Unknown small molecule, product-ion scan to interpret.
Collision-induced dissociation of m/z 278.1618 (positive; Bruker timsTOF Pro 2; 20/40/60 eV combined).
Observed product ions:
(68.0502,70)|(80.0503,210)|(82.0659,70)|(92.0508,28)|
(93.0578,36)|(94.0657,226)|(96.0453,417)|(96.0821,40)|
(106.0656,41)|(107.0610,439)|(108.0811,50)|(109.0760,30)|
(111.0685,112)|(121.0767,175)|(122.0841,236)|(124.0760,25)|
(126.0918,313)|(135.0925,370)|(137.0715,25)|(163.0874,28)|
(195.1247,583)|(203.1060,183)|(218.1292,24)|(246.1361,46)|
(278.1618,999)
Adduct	[M+H]+
Neutral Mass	277.1539
Precursor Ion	C13H20N5O2+
Formula	C13H19N5O2
Groups	methoxy; tertiary amine; pyrrolidine
Smiles	o1nc(C)cc1CN1CC(OC)C(c2cn(C)nn2)C1
